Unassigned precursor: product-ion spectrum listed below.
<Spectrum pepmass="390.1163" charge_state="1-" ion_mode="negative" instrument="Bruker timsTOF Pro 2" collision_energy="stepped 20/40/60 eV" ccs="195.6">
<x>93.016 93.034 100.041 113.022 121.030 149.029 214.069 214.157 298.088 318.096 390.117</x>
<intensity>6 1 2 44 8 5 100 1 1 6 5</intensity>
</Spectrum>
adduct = [M-H]-
neutral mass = 391.1231
precursor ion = C20H18F2NO5-
fragments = 318.096 C17H14F2NO3-; 214.069 C10H10F2NO2-; 149.029 C8H4FNO-; 113.022 C6H3F2-
formula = C20H19F2NO5
rdbe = 11
groups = carboxylic acid, amide, benzene ring, aryl fluoride
smiles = O=C(O)CCN(Cc1cccc(F)c1F)C(=O)Cc1ccc2c(c1)OCCO2
